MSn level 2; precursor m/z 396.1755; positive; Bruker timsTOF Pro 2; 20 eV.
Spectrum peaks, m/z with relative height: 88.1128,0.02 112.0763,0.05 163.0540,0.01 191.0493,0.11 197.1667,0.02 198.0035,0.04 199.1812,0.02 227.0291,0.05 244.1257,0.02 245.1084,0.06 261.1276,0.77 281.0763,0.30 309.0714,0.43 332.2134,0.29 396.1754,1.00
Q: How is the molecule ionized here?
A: [M+H]+
Q: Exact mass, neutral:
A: 395.1679
Q: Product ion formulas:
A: 309.0714 C14H14FN2O3S+, 281.0763 C13H14FN2O2S+, 198.0035 C8H5FNO2S+, 112.0763 C6H10NO+
Q: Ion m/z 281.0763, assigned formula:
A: C13H14FN2O2S+
Q: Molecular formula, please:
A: C19H26FN3O3S
Q: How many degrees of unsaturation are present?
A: 8
Q: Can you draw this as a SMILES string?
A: C(C)(NC(=O)C1CCN(S(=O)(=O)c2c[nH]c3cccc(F)c23)CC1)C(C)C
